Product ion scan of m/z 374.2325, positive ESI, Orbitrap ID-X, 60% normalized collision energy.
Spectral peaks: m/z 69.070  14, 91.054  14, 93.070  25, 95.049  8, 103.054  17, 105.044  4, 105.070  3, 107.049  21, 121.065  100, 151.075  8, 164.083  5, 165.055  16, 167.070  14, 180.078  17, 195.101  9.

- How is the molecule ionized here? [M+NH4]+
- Calc. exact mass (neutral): 356.1988
- Best-matching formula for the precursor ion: C22H32NO4+
- Assigned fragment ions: 180.078 C10H12O3+; 121.065 C8H9O+; 107.049 C7H7O+; 103.054 C8H7+; 93.070 C7H9+
- Label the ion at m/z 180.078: C10H12O3+
- Assign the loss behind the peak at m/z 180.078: C12H20NO
- Class-specific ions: 121.065 = methoxybenzyl, 107.049 = hydroxybenzyl, 91.054 = benzyl/tropylium, 69.070 = prenyl cation
- Elemental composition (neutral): C22H28O4
- Rings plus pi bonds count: 9
- To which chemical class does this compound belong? Phenylpropanoids and polyketides / Stilbenes
- Detected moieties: methoxy; benzene ring; prenyl
- Compound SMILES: COc1cc(CCc2ccc(OCC=C(C)C)cc2)cc(OC)c1OC
